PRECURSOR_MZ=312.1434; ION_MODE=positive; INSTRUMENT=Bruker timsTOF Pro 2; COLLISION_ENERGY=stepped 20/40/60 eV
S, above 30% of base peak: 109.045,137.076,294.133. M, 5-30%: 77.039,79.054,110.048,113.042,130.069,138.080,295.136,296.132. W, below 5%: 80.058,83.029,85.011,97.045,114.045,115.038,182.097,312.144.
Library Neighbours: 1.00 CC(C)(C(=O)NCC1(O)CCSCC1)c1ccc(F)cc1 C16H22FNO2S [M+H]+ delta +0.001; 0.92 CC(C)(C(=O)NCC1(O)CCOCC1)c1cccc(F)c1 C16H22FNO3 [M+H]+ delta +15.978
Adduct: [M+H]+
Formula: C16H22FNO2S
Rdbe: 6
Groups: amide; alcohol; thioether; benzene ring; aryl fluoride
Smiles: CC(C)(C(=O)NCC1(O)CCSCC1)c1cccc(F)c1
